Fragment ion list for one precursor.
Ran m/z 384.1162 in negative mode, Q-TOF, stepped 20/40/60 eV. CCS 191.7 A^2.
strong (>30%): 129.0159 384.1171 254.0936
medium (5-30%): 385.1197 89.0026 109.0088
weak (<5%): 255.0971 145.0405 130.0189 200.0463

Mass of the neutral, [M-H]- basis: 384.1162 + 1.0073 = 385.1235 Da
122 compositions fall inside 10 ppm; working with C20H17F2N3O3 (-0.8 ppm; RDBE 13).
Fragments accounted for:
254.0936 C14H12N3O2-, loss of C6H4F2O
200.0463 C10H6N3O2-, loss of C10H10F2O
145.0405 C8H5N2O-, loss of C12H11F2NO2
129.0159 C6H3F2O-, loss of C14H13N3O2
89.0026 C6HO-, loss of C14H15F2N3O2
Pieces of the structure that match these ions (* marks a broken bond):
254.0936 *C1CCN(C(=O)c2n[nH]c3ccccc3c2=O)CC1
145.0405 *c1n[nH]c2ccccc2c1=O
129.0159 *Oc1ccc(F)cc1F
Which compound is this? 3-[4-(2,4-difluorophenoxy)piperidine-1-carbonyl]-1,4-dihydrocinnolin-4-one, C20H17F2N3O3, SMILES O=C(c1n[nH]c2ccccc2c1=O)N1CCC(Oc2ccc(F)cc2F)CC1.
Isomers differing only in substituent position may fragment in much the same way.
